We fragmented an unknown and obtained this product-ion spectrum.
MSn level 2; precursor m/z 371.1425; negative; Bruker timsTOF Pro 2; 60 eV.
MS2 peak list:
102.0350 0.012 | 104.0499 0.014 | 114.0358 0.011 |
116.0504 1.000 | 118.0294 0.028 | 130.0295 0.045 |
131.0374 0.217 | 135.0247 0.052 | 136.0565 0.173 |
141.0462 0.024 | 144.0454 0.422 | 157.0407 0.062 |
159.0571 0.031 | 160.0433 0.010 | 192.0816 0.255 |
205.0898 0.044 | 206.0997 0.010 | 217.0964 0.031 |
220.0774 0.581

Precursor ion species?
[M-H]-
Exact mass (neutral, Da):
372.1485
Which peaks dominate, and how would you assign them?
220.0774 C12H11FNO2-, 144.0454 C9H6NO-, 136.0565 C8H7FN-, 131.0374 C8H5NO-, 116.0504 C8H6N-
Fragment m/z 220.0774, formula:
C12H11FNO2-
From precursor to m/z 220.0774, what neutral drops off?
C8H9NO2
Proposed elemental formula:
C20H21FN2O4
Calc. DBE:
11
Functional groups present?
carboxylic acid; amide; tertiary amine; benzene ring; morpholine; aryl fluoride
Suggested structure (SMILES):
O=C(O)c1ccc(CNC(=O)C(c2ccccc2F)N2CCOCC2)cc1
